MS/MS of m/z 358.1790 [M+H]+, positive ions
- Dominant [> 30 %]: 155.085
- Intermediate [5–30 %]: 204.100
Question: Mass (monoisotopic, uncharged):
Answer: 357.1704
Question: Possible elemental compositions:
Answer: C13H25F2N3O6 (+1.6 ppm), C22H22F3N (+3.6 ppm), C16H25ClFN5O (-4.0 ppm), C13H28FN3O5S (-4.6 ppm), C16H24FN3O5 (+4.8 ppm); 27 CHNOPSFCl formulas within 5 ppm
Question: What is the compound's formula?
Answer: C22H22F3N
Question: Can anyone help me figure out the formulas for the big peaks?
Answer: 204.100 C10H13F3N+, 155.085 C12H11+
Question: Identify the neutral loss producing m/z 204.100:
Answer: C12H10
Question: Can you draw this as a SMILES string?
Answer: CC(NCCCc1cccc(C(F)(F)F)c1)c1cccc2ccccc12
Question: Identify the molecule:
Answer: Cinacalcet
Question: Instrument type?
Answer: Orbitrap ID-X
Question: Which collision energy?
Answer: NCE 15
